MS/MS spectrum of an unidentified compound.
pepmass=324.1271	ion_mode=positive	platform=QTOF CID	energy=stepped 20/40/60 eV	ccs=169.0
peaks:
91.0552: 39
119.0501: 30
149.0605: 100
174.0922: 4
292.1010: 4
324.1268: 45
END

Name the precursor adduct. [M+H]+. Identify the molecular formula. C16H21NO4S. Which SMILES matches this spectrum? COC(=O)c1ccccc1CN(C1CC1)C1CCS(=O)(=O)C1.
